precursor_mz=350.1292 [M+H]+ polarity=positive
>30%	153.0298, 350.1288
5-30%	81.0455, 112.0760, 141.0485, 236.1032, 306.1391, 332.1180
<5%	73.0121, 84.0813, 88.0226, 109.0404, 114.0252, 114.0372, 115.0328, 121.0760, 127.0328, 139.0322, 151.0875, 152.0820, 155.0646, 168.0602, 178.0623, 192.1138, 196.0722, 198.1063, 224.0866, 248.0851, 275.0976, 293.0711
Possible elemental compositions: C10H23NO12 (-0.3 ppm), C15H19N5O3S (+3.0 ppm), C12H17F2N5O5 (+6.2 ppm); 80 CHNOPSFCl formulas within 10 ppm. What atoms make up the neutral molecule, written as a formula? C15H19N5O3S. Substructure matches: carboxylic acid; amide; piperazine; pyrazole; thiazole. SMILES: Cc1csc(N2CCN(C(=O)c3cc(C(=O)O)nn3C)CC2C)n1. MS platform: Bruker timsTOF Pro 2. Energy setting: 20/40/60 eV combined.
